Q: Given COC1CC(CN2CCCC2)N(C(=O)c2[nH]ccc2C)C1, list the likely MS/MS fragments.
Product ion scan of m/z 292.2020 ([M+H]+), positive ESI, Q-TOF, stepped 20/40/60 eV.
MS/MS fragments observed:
72.0814;0.03 = C4H10N+
80.0500;0.07 = C5H6N+
82.0657;0.22 = C5H8N+
94.0658;0.02 = C6H8N+
108.0448;0.20 = C6H6NO+
114.0917;0.62 = C6H12NO+
121.0765;0.04 = C7H9N2+
185.1654;1.00 = C10H21N2O+
221.1288;0.55 = C12H17N2O2+
292.2024;0.35 = C16H26N3O2+
Collision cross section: 170.9
